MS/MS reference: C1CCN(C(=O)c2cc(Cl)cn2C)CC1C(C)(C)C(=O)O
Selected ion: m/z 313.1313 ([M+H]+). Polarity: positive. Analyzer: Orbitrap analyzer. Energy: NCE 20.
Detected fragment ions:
(142.0054, 100); (313.1316, 25); (154.1226, 15); (267.1261, 13); (295.1210, 12)
